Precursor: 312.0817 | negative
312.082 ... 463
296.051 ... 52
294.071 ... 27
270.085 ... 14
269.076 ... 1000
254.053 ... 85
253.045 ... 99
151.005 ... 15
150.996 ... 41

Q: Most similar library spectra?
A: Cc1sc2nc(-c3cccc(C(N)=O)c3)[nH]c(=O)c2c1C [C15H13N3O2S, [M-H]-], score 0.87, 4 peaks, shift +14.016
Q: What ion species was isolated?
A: [M-H]-
Q: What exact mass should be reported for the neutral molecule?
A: 313.0885
Q: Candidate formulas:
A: C16H15N3O2S (+1.5 ppm), C10H18Cl2FN5O (+5.5 ppm), C9H18ClFN5O2P (+6.1 ppm), C16H12FN3O3 (+8.6 ppm); 50 CHNOPSFCl formulas within 10 ppm
Q: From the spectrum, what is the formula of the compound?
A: C16H15N3O2S
Q: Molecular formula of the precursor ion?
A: C16H14N3O2S-
Q: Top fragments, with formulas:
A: 269.076 C15H13N2OS-; 254.053 C14H10N2OS-; 253.045 C14H9N2OS-
Q: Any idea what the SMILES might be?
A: c12nc(-c3cccc(C(N)=O)c3)[nH]c(=O)c1c(C(C)C)cs2
Q: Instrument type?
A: Bruker timsTOF Pro 2
Q: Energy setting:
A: 40 eV
Q: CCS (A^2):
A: 177.7
